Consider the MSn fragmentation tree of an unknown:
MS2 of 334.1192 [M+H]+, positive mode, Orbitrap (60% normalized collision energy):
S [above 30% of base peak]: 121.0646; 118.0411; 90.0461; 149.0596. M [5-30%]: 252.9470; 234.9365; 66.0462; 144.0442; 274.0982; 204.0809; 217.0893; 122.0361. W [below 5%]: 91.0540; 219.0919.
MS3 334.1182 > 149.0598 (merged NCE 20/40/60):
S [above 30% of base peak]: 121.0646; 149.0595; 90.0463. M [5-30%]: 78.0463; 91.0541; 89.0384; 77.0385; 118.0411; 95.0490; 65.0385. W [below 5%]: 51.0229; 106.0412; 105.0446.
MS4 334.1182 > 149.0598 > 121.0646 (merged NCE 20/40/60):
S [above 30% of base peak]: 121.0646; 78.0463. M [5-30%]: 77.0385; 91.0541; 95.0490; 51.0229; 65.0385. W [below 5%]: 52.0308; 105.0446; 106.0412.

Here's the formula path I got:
C19H16N3O3+ -(C10H7N3O)-> C9H9O2+ -(CO)-> C8H9O+
Q: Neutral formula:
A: C19H15N3O3
Q: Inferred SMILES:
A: COC(=O)c1ccc(Cn2c(-c3nnco3)cc3ccccc32)cc1
